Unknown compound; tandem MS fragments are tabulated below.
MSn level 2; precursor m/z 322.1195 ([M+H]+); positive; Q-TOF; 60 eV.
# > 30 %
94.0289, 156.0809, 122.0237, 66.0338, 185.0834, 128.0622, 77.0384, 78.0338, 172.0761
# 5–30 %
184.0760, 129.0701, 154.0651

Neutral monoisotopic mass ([M+H]+): 322.1195 - 1.0073 = 321.1122 Da
Within 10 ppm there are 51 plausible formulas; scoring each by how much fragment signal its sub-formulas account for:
C11H15N9OS +0.6 ppm, 100%
C15H16FN3O4 -0.8 ppm, 100%
C16H20NO4P -2.4 ppm, 100%
C18H15N3O3 +2.7 ppm, 100%
C17H20ClNO3 -3.0 ppm, 100%
Tie-break: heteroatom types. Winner C18H15N3O3 (+2.7 ppm, RDBE 13); runner-up C11H15N9OS needs more element kinds.
Breaking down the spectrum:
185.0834 C12H11NO+, loss of C6H5N2O2
156.0809 C11H10N+, loss of C7H6N2O3
122.0237 C6H4NO2+, loss of C12H12N2O
94.0289 C5H4NO+, loss of C13H12N2O2
66.0338 C4H4N+, loss of C14H12N2O3
Likely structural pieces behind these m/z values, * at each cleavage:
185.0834 *Cc1ccnc(Oc2ccccc2)c1
122.0237 *C(=O)c1cc[nH]c(=O)c1
94.0289 *c1cc[nH]c(=O)c1
The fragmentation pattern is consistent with O=C(NCc1ccnc(Oc2ccccc2)c1)c1cc[nH]c(=O)c1, formula C18H15N3O3.
